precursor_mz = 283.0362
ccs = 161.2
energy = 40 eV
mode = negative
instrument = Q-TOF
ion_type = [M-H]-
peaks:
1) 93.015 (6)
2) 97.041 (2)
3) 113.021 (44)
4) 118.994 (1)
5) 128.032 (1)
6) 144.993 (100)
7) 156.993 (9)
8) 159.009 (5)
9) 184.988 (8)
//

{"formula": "C12H10F2N2O2S", "smiles": "Cc1cc(NC(=O)CSc2ccc(F)c(F)c2)on1"}
